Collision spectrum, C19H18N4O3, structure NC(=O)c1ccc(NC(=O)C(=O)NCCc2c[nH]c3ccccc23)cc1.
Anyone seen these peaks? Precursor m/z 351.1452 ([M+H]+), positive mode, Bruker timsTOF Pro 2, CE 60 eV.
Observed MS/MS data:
90.034 14
115.054 27
117.070 34
120.045 14
127.054 27
143.073 47
144.081 100
146.024 31
Collision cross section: 175.1
